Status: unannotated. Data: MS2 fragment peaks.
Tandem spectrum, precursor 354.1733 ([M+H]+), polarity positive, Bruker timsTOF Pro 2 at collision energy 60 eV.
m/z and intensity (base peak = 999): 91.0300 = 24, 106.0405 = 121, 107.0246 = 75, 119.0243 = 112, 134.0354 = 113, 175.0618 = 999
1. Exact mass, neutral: 353.1652
2. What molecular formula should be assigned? C19H20FN5O
3. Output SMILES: Cc1nc2ccc(NC(=O)N3CCC(C)(c4cccc(F)c4)C3)cn2n1
